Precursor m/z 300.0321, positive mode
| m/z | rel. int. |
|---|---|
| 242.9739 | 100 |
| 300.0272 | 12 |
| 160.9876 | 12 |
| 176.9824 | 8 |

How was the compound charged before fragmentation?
[M+H-H2O]+
Suggest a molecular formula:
C10H11F4NO4S
Count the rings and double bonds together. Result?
4
Write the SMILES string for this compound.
CC(O)CNS(=O)(=O)c1c(F)cccc1OC(F)(F)F
Instrument:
Bruker timsTOF Pro 2
Energy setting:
20 eV
CCS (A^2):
155.9
